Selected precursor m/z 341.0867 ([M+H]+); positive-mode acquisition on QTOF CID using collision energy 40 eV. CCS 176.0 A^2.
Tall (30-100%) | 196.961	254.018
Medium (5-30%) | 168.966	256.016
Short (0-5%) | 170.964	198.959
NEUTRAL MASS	340.0786
PRECURSOR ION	C15H22BrN2O2+
FRAGMENTS	254.018 C11H13BrNO+; 196.961 C8H6BrO+; 168.966 C7H6Br+
NEUTRAL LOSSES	C4H9NO (morpholine) to 254.018
FORMULA	C15H21BrN2O2
RDBE	6
GROUPS	amide, tertiary amine, benzene ring, morpholine, aryl bromide
SMILES	Cc1cc(Br)cc(C(=O)N(C)CCN2CCOCC2)c1
